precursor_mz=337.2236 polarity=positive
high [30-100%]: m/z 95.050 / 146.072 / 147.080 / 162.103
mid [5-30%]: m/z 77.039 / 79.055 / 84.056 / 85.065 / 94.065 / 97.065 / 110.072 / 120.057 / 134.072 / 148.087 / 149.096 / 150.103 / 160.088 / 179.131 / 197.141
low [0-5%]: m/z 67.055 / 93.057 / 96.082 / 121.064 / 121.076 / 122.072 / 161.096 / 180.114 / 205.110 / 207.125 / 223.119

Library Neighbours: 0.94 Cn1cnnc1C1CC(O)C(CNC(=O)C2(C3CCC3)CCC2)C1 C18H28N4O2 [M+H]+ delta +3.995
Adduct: [M+H]+
Neutral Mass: 336.2161
Formula: C17H28N4O3
Fragments: 162.103 C9H12N3+; 146.072 C8H8N3+; 95.050 C6H7O+; 84.056 C3H6N3+; 79.055 C6H7+
Smiles: CCOC1(C(=O)NCC2CC(c3nncn3C)CC2O)CCCC1
Instrument: Bruker timsTOF Pro 2
Collision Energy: 60 eV
Ccs: 183.3
